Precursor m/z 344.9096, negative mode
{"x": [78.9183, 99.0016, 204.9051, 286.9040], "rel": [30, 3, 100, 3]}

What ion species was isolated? [M-H]-
What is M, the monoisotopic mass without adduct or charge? 345.9178
Candidate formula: C11H8BrClN2O2S
Annotated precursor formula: C11H7BrClN2O2S-
Resolved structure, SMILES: O=C(COc1ccc(Cl)cc1Br)Nc1nccs1
Compound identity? 2-(2-bromo-4-chlorophenoxy)-N-(1,3-thiazol-2-yl)acetamide
MS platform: Orbitrap ID-X
Energy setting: NCE 30
